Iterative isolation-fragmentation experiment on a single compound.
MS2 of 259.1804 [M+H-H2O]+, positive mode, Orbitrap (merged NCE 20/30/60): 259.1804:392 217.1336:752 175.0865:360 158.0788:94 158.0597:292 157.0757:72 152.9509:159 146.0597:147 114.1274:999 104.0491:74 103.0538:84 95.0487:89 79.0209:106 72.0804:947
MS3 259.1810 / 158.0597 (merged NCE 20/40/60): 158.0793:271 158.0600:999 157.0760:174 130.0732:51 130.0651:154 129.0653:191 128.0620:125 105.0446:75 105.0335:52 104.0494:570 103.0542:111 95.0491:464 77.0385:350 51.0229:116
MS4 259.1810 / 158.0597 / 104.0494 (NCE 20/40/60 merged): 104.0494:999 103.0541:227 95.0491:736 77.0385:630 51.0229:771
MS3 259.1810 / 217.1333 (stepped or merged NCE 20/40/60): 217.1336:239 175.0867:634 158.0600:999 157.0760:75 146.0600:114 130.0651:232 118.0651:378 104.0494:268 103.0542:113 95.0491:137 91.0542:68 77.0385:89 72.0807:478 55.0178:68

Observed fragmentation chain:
C16H23N2O+, minus C3H6 gives C13H17N2O+
Elemental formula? C16H24N2O2. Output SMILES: COc1ccc(C2C(CNC(C)=O)CCCN2C)cc1.
